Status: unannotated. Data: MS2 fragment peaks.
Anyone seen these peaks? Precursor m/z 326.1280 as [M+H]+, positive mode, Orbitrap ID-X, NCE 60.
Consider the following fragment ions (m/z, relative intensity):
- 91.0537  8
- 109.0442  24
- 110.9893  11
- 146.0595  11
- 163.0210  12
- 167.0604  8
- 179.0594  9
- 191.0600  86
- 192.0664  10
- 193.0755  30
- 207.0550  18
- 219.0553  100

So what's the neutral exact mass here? 325.1215. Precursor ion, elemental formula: C21H16N3O+. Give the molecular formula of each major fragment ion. 219.0553 C14H7N2O+, 207.0550 C13H7N2O+, 193.0755 C13H9N2+, 191.0600 C13H7N2+, 179.0594 C12H7N2+, 91.0537 C7H7+. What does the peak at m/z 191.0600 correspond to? C13H7N2+. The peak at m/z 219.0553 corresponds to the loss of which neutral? C7H9N. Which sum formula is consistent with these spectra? C21H15N3O. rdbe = 16. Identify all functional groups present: amide, nitrile, benzene ring, pyridine. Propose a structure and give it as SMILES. Cc1ccccc1NC(=O)c1cc(C#N)c2c3ccccc3ccn12.
